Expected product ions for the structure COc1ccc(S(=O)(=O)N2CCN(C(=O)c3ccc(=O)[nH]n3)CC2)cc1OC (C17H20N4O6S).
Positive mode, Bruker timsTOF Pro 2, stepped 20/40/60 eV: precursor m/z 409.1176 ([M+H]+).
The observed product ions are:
66.0469;4
77.0388;24
79.0545;12
84.0683;5
94.0420;13
109.0656;11
121.0288;4
122.0367;15
123.0194;7
125.0603;8
137.0605;93
152.0465;4
153.0556;30
201.0223;47
207.0880;16
409.1189;100
